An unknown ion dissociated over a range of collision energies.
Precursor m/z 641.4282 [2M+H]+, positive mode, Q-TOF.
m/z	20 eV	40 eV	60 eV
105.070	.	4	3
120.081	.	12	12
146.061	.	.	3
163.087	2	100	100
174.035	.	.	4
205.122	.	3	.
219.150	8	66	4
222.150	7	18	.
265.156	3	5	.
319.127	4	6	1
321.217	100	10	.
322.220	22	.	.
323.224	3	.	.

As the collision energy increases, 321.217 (C18H29N2O3+) gives way to 163.087 (C9H11N2O+) as the dominant ion.
- Annotated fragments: 321.217 C18H29N2O3+; 222.150 C13H20NO2+; 219.150 C13H19N2O+; 163.087 C9H11N2O+; 120.081 C8H10N+
- Formula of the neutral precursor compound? C18H28N2O3
- Identify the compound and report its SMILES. c1ccc(COC2CCOCC2)cc1CNC(=O)NC(C)(C)C
